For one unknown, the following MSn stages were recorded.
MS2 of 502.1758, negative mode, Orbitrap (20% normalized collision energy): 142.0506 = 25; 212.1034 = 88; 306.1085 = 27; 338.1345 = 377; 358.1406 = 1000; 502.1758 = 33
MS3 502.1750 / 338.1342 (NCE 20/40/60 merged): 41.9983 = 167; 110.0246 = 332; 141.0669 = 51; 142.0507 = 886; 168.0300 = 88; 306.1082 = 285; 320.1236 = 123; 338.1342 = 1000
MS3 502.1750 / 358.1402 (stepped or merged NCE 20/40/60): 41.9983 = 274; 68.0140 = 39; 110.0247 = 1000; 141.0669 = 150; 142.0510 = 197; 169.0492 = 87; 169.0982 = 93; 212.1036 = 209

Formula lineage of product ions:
C22H30ClFN3O7-, minus C4H10ClFO2 gives C18H20N3O5-
{"adduct": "[M+Cl]-", "formula": "C22H30FN3O7", "smiles": "COC(=O)CC(NC(=O)C(C)NC(=O)C(NC(=O)OCc1ccccc1)C(C)C)C(=O)CF"}
